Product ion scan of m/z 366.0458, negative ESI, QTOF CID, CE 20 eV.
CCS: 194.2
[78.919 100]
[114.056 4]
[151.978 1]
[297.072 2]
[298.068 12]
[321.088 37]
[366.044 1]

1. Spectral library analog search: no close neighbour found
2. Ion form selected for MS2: [M-H]-
3. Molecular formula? C15H18BrN3O3
4. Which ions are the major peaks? 78.919 Br-
5. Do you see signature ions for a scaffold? 78.919 = bromide
6. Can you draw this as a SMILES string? C1(C)Cc2c(C(=O)N(C)Cc3ccc(Br)o3)n[nH]c2C(C)O1
